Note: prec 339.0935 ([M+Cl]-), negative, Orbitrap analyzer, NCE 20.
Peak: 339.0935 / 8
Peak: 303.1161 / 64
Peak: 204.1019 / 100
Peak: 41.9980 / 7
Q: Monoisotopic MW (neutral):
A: 304.1245
Q: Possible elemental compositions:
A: C11H21ClN6S (+1.3 ppm), C16H20N2O2S (-1.5 ppm), C9H20N8S2 (-3.7 ppm); 23 CHNOPSFCl formulas within 5 ppm
Q: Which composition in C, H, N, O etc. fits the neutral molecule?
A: C16H20N2O2S
Q: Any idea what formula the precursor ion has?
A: C16H20ClN2O2S-
Q: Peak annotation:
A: 303.1161 C16H19N2O2S-, 41.9980 CNO-
Q: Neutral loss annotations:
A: ClH (hydrogen chloride) to 303.1161
Q: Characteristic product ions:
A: 41.9980 = cyanate
Q: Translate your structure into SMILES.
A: c1ccccc1CCC(C)(O)CNC(=O)Nc1cccs1
